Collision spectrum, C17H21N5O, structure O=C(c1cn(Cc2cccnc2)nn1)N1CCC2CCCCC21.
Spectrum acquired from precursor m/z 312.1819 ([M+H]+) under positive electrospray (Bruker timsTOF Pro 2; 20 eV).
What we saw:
dominant: 92.0497 [C6H6N+] 124.1124 [C8H14N+] 152.1079 [C9H14NO+] 161.0718 166.1231 216.0889 [C10H10N5O+] 284.1762 312.1819 [C17H22N5O+] | intermediate: 119.0607 126.1280 [C8H16N+] 159.0558 204.0888 [C9H10N5O+]
CCS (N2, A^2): 177.4
